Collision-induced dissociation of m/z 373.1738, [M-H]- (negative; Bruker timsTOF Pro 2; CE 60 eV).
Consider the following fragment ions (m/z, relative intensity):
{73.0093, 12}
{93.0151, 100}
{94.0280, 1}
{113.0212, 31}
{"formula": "C21H24F2N2O2", "fragments": "113.0212 C6H3F2-; 93.0151 C6H2F-", "smiles": "CC(C)C(NC(=O)CCCNC(=O)c1ccc(F)cc1F)c1ccccc1"}
